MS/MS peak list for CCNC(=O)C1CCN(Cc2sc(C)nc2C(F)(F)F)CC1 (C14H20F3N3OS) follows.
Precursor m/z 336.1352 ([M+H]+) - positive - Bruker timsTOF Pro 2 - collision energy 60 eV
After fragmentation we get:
Ion m/z	relative abundance
88.9861	35
95.0106	6
112.9672	11
130.0126	10
136.0374	37
138.9830	32
180.0093	100
